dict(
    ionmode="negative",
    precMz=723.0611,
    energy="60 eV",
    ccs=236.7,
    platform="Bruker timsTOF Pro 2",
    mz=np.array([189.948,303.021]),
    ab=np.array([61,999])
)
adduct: [2M-H]-
neutral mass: 362.0339
formula: C13H15ClN2O6S
rdbe: 7
